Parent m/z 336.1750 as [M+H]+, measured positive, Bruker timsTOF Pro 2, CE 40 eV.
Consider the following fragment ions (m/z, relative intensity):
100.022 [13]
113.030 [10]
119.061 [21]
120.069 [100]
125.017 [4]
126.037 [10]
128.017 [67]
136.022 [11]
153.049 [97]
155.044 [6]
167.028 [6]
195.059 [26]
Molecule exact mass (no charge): 335.1667. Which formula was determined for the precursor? C17H26N3O2S+. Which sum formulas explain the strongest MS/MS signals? 195.059 C9H11N2OS+; 153.049 C7H9N2S+; 100.022 C4H6NS+. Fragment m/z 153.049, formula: C7H9N2S+. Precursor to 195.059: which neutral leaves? C8H15NO. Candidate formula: C17H25N3O2S. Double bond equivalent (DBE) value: 7. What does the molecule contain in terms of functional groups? amide; tertiary amine; thiazole. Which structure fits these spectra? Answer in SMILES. CC(=O)N(c1nc(CN(CC2CCOC2)C2CC2)cs1)C1CC1.
